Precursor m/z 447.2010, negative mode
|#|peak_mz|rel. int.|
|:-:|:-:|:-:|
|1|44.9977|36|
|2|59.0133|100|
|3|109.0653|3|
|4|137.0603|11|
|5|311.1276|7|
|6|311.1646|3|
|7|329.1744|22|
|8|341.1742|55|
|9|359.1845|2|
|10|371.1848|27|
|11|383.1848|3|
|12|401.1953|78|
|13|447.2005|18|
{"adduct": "[M+HCOO]-", "formula": "C23H30O6", "instrument": "Orbitrap ID-X", "collision_energy": "merged NCE 15/20/60"}
